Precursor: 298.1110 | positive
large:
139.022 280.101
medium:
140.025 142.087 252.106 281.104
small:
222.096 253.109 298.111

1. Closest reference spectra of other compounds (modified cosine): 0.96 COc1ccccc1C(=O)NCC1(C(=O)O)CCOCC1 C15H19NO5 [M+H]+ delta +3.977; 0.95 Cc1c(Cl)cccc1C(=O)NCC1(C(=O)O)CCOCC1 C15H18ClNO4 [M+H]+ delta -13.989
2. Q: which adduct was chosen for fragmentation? [M+H]+
3. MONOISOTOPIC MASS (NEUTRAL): 297.1035
4. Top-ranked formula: C14H19NO4S
5. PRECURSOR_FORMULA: C14H20NO4S+
6. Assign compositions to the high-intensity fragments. 280.101 C14H18NO3S+; 252.106 C13H18NO2S+; 222.096 C12H16NOS+; 142.087 C7H12NO2+; 139.022 C7H7OS+
7. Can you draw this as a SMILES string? C1(CNC(=O)c2cc(C)c(C)s2)(C(=O)O)CCOCC1
8. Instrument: Bruker timsTOF Pro 2
9. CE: 20 eV
10. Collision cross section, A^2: 168.8
